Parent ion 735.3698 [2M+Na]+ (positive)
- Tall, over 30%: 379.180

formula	C21H25FN2O2
fragments	379.180 C21H25FN2NaO2+
instrument	Bruker timsTOF Pro 2
collision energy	40 eV
ccs	266.9
